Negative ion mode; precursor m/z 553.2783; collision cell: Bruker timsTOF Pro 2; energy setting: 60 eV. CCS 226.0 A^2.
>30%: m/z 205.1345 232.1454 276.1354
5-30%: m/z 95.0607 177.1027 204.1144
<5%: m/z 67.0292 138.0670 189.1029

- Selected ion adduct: [2M-H]-
- What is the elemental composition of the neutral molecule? C14H19N3O3
- What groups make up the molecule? carboxylic acid, amide, piperidine, pyrazole
- Structural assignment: CCn1cc(C(=O)N2CCC3(CC2)CC3C(=O)O)cn1
- What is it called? 6-(1-ethyl-1H-pyrazole-4-carbonyl)-6-azaspiro[2.5]octane-1-carboxylic acid
